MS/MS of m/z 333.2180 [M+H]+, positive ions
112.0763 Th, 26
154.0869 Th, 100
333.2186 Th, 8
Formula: C19H28N2O3
Fragments: 154.0869 C8H12NO2+, 112.0763 C6H10NO+
Smiles: CC(C)Oc1ccc(CCNC(=O)CC(C)N2CCCC2=O)cc1
Instrument: Bruker timsTOF Pro 2
Collision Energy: 20 eV
Ccs: 179.9
